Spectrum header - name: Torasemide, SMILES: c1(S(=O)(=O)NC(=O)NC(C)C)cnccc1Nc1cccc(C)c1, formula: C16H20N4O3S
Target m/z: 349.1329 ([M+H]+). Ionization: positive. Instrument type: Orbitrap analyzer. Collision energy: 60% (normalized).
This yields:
125.0164 22
168.0679 87
181.0759 6
182.0836 25
183.0914 100
191.0635 6
198.0784 8
199.0863 8
201.0479 6
219.0584 5
230.0506 9
264.0797 7
